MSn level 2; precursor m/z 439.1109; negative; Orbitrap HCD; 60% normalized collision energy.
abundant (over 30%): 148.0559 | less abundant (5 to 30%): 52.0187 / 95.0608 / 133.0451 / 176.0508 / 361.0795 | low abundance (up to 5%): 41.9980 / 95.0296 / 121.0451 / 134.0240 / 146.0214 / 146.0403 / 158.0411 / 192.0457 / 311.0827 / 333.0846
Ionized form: [M+HCOO]-. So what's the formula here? C19H17F3N2O4. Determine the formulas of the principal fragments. 361.0795 C18H12F3N2O3-, 148.0559 C9H7FN-, 134.0240 C7H4NO2-, 133.0451 C9H6F-, 121.0451 C8H6F-, 95.0296 C6H4F-, 52.0187 C3H2N-. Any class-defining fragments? 41.9980 = cyanate. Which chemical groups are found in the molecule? amide; methoxy; carbamate; benzene ring; aryl fluoride. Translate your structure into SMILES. Fc1ccc2c(c1)C(C(=O)Nc1cccc(OC(F)F)c1)N(C(=O)OC)CC2.
